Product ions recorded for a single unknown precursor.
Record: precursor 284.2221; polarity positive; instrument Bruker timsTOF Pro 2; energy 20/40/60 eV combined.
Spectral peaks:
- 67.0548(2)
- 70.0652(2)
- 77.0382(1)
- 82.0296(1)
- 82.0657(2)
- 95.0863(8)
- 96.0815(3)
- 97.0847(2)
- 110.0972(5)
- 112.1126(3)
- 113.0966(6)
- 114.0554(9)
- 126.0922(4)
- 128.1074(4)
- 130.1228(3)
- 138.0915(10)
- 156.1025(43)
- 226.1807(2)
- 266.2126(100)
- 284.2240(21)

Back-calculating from [M+H]+, 284.2221 - 1.0073 yields a neutral mass of 283.2148 Da.
A 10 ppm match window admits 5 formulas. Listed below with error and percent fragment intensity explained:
C16H29NO3 +0.3 ppm, 98%
C9H26FN7O2 +5.7 ppm, 50%
C14H26FN5 -8.5 ppm, 19%
C14H28F3NO +8.9 ppm, 1%
C12H25N7O +9.8 ppm, 27%
Most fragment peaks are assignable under C16H29NO3, so it is kept (+0.3 ppm, RDBE 3).
Interpretation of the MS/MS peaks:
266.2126 C16H28NO2+, loss of water (H2O)
156.1025 C8H14NO2+, loss of C8H16O
138.0915 C8H12NO+, loss of C8H18O2
114.0554 C5H8NO2+, loss of C11H22O
113.0966 C7H13O+, loss of C9H17NO2
110.0972 C7H12N+, loss of C9H18O3
95.0863 C7H11+, loss of C9H19NO3
Matched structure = [2-methyl-1-(2,2,5,5-tetramethyloxolane-3-carbonyl)piperidin-3-yl]methanol, C16H29NO3, CC1C(CO)CCCN1C(=O)C1CC(C)(C)OC1(C)C
